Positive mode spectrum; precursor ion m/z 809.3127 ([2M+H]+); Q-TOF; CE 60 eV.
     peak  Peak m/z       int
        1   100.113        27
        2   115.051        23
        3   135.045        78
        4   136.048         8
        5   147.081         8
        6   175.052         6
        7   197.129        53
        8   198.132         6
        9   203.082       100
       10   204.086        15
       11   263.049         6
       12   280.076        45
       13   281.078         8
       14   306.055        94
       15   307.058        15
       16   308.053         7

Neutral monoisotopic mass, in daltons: 404.1518. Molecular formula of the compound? C19H24N4O4S. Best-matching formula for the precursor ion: C38H49N8O8S2+. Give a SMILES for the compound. COc1ccc(-c2nnc(SC(C)C(=O)NC(=O)NC3CCCCC3)o2)cc1.
